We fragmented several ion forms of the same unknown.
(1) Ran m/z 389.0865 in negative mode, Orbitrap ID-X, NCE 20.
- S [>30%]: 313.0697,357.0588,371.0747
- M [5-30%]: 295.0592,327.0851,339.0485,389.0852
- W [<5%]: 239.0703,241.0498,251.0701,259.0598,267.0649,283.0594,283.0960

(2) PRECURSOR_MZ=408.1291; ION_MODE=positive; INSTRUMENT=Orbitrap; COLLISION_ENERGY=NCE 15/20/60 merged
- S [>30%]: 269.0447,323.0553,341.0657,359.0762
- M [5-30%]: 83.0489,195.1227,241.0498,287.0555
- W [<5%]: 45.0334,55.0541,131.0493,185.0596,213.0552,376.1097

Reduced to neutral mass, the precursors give 390.0938 from 389.0865 as [M-H]-; 390.0953 from 408.1291 as [M+NH4]+.
What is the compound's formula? C19H18O9
Which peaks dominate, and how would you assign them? from the [M+NH4]+ precursor, 359.0762 C18H15O8+; 341.0657 C18H13O7+; 323.0553 C18H11O6+; 287.0555 C15H11O6+; 269.0447 C15H9O5+
Translate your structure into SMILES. C(=O)(O)c1c(C)c2c(c(COC)c1O)OC(=O)c1c(C)cc(O)c(CO)c1O2
